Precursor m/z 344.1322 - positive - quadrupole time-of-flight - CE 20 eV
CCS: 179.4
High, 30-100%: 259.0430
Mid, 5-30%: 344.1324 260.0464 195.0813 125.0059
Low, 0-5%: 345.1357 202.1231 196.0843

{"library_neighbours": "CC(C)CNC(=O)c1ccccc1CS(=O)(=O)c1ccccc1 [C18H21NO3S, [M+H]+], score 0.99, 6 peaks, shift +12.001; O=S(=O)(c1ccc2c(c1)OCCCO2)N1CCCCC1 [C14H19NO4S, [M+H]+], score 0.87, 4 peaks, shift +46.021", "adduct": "[M+H]+", "formula": "C19H21NO3S", "name": "2-[(benzenesulfonyl)methyl]-N-cyclopentylbenzamide", "smiles": "O=C(NC1CCCC1)c1ccccc1CS(=O)(=O)c1ccccc1"}
